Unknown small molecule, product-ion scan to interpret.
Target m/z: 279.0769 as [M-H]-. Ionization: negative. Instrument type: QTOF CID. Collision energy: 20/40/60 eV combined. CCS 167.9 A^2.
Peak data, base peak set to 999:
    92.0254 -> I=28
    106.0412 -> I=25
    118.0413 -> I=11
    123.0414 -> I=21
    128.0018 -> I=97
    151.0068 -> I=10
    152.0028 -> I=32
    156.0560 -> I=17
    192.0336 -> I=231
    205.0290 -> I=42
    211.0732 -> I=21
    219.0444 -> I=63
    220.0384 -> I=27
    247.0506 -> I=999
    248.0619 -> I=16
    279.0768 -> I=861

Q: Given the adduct [M-H]-, what is the neutral mass? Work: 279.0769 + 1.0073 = 280.0842 Da.
Note: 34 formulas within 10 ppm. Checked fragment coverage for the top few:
C11H13ClN6O +0.9 ppm, 98%
C10H13N6O2P +1.5 ppm, 99%
C7H14FN6O3P -2.6 ppm, 100%
C9H9FN8O2 +3.3 ppm, 99%
C13H13FN2O4 -6.3 ppm, 98%
NOTE: C11H13ClN6O and C7H14FN6O3P tie on coverage -> reporting C11H13ClN6O (+0.9 ppm, RDBE 8)
Top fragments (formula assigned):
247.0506 C10H8ClN6-, loss of methanol (CH4O)
192.0336 C9H7ClN3-, loss of C2H5N3O
152.0028 C6H3ClN3-, loss of C5H9N3O
128.0018 C4H3ClN3-, loss of C7H9N3O
The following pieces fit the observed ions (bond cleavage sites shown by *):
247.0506 *C1CN(c2ncc(Cl)cn2)CC1c1c[nH]nn1
152.0028 *CN(C*)c1ncc(Cl)cn1
128.0018 *N(*)c1ncc(Cl)cn1
Structure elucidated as COC1CN(c2ncc(Cl)cn2)CC1c1c[nH]nn1; its formula is C11H13ClN6O.
